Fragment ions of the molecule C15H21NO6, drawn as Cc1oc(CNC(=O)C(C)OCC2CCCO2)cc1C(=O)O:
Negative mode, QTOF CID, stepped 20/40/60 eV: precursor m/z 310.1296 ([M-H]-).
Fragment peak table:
Major (over 30%) | 310.129	181.074	166.051	110.060
Moderate (5 to 30%) | 266.140	172.098	164.072	96.044	81.022
Minor (up to 5%) | 138.055
Ion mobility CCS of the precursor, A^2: 186.2
